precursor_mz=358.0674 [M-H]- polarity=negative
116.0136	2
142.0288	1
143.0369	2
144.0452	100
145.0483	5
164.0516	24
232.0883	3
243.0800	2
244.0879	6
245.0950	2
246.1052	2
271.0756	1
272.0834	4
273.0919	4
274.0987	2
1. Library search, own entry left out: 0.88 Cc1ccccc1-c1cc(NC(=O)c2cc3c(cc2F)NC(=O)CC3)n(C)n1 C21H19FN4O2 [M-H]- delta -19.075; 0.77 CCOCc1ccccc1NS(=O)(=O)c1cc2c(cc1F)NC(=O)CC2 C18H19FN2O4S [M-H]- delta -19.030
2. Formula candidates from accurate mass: C11H13F4N3O6 (+1.8 ppm), C17H14FN3O3S (+1.9 ppm), C11H15FN7O2PS (+4.8 ppm); 119 CHNOPSFCl formulas within 10 ppm
3. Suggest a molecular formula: C17H14FN3O3S
4. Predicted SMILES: O=C1CCc2cc(S(=O)(=O)Nc3cccc4cc[nH]c34)c(F)cc2N1
5. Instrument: Bruker timsTOF Pro 2
6. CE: 60 eV
7. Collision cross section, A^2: 179.2
